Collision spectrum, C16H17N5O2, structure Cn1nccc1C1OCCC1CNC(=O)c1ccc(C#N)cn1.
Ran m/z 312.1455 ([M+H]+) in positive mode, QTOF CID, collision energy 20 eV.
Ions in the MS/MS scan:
83.050 4
131.024 3
135.092 2
147.092 4
153.103 72
160.051 18
165.103 100
312.146 26
CCS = 177.9
